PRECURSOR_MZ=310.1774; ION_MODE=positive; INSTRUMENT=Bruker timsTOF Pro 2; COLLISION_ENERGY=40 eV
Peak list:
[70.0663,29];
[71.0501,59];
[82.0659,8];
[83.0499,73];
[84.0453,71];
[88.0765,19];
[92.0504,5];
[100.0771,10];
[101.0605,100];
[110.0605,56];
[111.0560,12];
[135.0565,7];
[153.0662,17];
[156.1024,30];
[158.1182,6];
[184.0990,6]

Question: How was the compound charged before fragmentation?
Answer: [M+H]+
Question: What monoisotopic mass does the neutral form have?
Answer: 309.1689
Question: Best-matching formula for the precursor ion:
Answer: C15H24N3O4+
Question: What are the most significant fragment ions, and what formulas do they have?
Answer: 110.0605 C6H8NO+, 101.0605 C5H9O2+, 84.0453 C4H6NO+, 83.0499 C5H7O+, 71.0501 C4H7O+
Question: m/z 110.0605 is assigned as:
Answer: C6H8NO+
Question: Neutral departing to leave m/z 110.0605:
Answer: C9H16N2O3
Question: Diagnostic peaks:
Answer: 100.0771 = methylene-morpholinium
Question: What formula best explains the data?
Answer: C15H23N3O4
Question: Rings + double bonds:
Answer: 6
Question: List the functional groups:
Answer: urea; morpholine
Question: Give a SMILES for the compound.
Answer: CCc1noc(C)c1NC(=O)N1CC(C)OC2(CCOC2)C1
